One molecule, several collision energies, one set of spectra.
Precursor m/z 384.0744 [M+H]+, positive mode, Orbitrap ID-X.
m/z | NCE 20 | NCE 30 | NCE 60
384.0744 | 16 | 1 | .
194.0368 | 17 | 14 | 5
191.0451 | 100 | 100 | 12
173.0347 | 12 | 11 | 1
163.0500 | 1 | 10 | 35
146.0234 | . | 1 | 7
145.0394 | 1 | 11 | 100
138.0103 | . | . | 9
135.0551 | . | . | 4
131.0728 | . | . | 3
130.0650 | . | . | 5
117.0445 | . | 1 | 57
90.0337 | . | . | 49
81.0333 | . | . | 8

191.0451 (C9H7N2O3+) dominates at low energy and 145.0394 (C8H5N2O+) at high energy.
1. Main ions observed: 194.0368 C10H9ClNO+; 191.0451 C9H7N2O3+; 173.0347 C9H5N2O2+; 163.0500 C8H7N2O2+; 145.0394 C8H5N2O+; 117.0445 C7H5N2+; 90.0337 C6H4N+
2. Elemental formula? C19H14ClN3O4
3. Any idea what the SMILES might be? O=C(OC1CCN(c2ccccc2Cl)C1=O)c1n[nH]c(=O)c2ccccc12
